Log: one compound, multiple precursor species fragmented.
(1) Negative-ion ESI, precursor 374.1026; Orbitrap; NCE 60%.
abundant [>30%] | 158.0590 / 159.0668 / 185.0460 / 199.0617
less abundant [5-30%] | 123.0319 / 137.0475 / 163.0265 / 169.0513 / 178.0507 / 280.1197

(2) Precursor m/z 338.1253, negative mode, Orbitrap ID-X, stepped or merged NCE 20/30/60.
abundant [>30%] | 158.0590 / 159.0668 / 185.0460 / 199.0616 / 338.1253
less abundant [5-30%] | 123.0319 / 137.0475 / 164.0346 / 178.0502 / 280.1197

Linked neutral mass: 339.1332 from 374.1026 as [M+Cl]-; 339.1326 from 338.1253 as [M-H]-
- Determine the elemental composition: C17H17N5O3
- Assign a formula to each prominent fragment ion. from the [M+Cl]- precursor, 280.1197 C15H14N5O-, 199.0617 C10H7N4O-, 185.0460 C9H5N4O-, 178.0507 C9H8NO3-, 158.0590 C8H6N4-
- Deduced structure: c1(-c2ncn[nH]2)cccc(NC(=O)Cn2cc(OC)c(=O)cc2C)c1
